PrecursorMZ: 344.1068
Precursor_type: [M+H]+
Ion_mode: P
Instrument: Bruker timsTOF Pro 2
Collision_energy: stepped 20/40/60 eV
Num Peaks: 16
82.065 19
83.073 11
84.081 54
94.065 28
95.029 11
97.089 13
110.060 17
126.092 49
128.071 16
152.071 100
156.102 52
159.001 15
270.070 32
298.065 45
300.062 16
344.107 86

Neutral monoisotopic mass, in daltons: 343.0987. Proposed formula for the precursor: C16H20ClFNO4+. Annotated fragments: 298.065 C14H14ClFNO3+, 270.070 C13H14ClFNO2+, 156.102 C8H14NO2+, 126.092 C7H12NO+, 84.081 C5H10N+. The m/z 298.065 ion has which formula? C14H14ClFNO3+. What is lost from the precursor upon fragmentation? C2H6O (ethanol) to 298.065. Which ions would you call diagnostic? 84.081 = tetrahydropyridinium (piperidine type). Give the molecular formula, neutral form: C16H19ClFNO4. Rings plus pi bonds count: 7. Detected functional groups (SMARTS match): ester; amide; benzene ring; piperidine; aryl fluoride; aryl chloride. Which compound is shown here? ethyl 1-[2-(2-chloro-4-fluorophenoxy)acetyl]piperidine-3-carboxylate. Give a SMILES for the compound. CCOC(=O)C1CCCN(C(=O)COc2ccc(F)cc2Cl)C1.
